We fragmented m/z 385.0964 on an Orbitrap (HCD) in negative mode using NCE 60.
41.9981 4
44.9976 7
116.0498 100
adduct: [M+HCOO]-
formula: C19H17ClN2O2
fragments: 41.9981 CNO-
smiles: CCCN1C(=O)C(O)(c2c[nH]c3ccccc23)c2cc(Cl)ccc21
